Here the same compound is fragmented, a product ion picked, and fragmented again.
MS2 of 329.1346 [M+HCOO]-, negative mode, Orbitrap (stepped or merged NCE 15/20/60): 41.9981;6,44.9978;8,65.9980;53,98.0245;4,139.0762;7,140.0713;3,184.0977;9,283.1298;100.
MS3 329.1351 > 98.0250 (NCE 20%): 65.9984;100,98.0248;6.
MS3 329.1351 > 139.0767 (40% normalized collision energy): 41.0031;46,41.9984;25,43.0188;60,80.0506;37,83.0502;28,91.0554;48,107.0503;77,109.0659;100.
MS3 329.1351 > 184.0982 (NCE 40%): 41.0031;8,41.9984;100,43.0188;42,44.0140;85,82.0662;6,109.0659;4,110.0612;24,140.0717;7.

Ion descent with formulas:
C14H21N2O7- -(C10H17NO5)-> C4H4NO2-
C14H21N2O7- -(C6H10N2O5)-> C8H11O2-
C14H21N2O7- -(C5H7NO4)-> C9H14NO3-
Neutral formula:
C13H20N2O5
Report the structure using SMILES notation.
C1COCCC1C(CCO)NC(=O)c1cc(OC)no1
